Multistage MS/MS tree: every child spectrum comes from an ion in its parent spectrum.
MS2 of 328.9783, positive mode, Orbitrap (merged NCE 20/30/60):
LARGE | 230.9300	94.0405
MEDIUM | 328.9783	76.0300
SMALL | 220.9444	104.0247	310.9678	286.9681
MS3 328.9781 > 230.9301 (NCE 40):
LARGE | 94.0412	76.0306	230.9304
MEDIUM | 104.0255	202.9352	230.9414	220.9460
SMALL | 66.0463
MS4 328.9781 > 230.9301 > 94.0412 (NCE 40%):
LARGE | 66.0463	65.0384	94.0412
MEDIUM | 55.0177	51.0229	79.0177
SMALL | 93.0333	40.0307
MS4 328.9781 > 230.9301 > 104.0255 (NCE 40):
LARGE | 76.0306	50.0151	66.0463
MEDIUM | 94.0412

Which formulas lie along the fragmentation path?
C11H10IN2O2+ -(C4H6N2O)-> C7H4IO+ -(I)-> C7H4O+
Adduct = [M+H]+
Formula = C11H9IN2O2
Smiles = Cc1cc(NC(=O)c2ccccc2I)no1
